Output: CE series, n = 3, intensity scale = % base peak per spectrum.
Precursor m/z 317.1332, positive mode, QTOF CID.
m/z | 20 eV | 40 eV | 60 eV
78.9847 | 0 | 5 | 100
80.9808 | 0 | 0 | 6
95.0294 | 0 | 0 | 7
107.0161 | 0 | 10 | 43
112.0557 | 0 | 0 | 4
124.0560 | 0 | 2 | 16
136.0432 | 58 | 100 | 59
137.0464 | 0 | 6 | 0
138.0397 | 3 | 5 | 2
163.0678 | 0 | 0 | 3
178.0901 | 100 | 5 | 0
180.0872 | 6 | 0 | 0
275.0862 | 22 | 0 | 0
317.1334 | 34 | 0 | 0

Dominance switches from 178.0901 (C7H16NO2S+) to 78.9847 (CH3O2S+) across the collision energy range.
Adduct: [M+H]+. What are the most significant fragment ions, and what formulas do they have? 275.0862 C11H16FN2O3S+, 178.0901 C7H16NO2S+, 136.0432 C4H10NO2S+, 124.0560 C7H7FN+, 107.0161 C3H7O2S+, 78.9847 CH3O2S+. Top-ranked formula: C14H21FN2O3S. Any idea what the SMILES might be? CC(C)N(CCS(C)(=O)=O)CC(=O)Nc1ccc(F)cc1. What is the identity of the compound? N-(4-fluorophenyl)-2-[(2-methanesulfonylethyl)(propan-2-yl)amino]acetamide.
